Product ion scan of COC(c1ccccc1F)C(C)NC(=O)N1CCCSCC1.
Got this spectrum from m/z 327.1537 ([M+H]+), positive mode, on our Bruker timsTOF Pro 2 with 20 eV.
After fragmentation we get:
≤ 5 % at m/z 101.0429; 178.0671; 210.0933.
5–30 % at m/z 327.1548.
> 30 % at m/z 295.1285; 118.0693; 144.0484.
Collision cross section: 173.3
